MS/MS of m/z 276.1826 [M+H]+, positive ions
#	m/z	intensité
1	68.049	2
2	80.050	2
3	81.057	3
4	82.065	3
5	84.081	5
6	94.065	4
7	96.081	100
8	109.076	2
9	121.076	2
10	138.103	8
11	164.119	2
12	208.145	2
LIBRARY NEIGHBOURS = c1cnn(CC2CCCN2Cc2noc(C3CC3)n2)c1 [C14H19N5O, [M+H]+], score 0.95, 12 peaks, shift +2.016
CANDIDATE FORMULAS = C14H21N5O (+2.6 ppm), C14H29NS2 (+4.3 ppm), C9H21F4N5 (+7.3 ppm); 8 CHNOPSFCl formulas within 10 ppm
FORMULA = C14H21N5O
PRECURSOR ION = C14H22N5O+
FRAGMENTS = 138.103 C7H12N3+, 96.081 C6H10N+, 84.081 C5H10N+
SMILES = CC(C)c1nc(CN2CCCC2Cn2cccn2)no1
INSTRUMENT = Bruker timsTOF Pro 2
COLLISION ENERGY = 40 eV
CCS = 163.6
